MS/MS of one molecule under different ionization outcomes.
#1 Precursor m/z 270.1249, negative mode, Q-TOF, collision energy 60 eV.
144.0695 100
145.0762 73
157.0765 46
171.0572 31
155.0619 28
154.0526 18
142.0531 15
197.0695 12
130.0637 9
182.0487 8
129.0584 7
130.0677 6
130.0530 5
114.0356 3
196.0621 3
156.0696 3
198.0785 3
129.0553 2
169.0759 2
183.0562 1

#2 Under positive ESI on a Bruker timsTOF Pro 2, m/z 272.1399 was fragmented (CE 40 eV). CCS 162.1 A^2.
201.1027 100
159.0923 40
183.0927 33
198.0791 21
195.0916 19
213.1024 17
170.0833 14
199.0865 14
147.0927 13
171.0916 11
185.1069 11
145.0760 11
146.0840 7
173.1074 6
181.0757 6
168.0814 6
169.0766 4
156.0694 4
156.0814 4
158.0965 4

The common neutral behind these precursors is 271.1322 from 270.1249 as [M-H]-, 271.1326 from 272.1399 as [M+H]+.
Predicted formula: C15H17N3O2
Annotate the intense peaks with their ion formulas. from the [M+H]+ precursor, 201.1027 C12H13N2O+, 198.0791 C12H10N2O+, 195.0916 C13H11N2+, 183.0927 C12H11N2+, 159.0923 C10H11N2+
Name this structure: 1-acetyl-N-(2-methyl-1H-indol-5-yl)azetidine-3-carboxamide
Give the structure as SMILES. CC(=O)N1CC(C(=O)Nc2ccc3[nH]c(C)cc3c2)C1
